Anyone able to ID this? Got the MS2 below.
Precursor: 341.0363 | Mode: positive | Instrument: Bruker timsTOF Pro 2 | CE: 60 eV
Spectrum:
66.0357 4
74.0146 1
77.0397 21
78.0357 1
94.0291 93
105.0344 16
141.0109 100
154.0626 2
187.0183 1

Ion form [M+H]+; neutral M computed as 341.0363 - 1.0073 = 340.0290.
Taking C14H13ClN2O4S from the 134 candidates at 10 ppm (+1.7 ppm error, RDBE 9).
Peak-by-peak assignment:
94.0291 C5H4NO+, loss of C9H10ClNO3S
77.0397 C6H5+, loss of C8H9ClN2O4S; phenyl
Assign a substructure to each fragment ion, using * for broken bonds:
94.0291 *c1ncccc1O
Pretty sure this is CS(=O)(=O)c1ccc(CNC(=O)c2ncccc2O)cc1Cl - formula checks out as C14H13ClN2O4S.
